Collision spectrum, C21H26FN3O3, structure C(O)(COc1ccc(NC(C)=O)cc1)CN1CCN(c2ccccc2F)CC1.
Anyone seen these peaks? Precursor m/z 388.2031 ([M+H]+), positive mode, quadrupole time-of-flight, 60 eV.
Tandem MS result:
• pic 70.0654 intensité 285
• pic 77.0390 intensité 148
• pic 91.0543 intensité 132
• pic 94.0655 intensité 284
• pic 109.0454 intensité 168
• pic 114.0917 intensité 128
• pic 120.0808 intensité 153
• pic 122.0405 intensité 999
• pic 124.0559 intensité 175
• pic 136.0561 intensité 144
• pic 138.0717 intensité 940
• pic 150.0718 intensité 629
• pic 163.0667 intensité 120
• pic 178.0901 intensité 406
• pic 191.0981 intensité 181
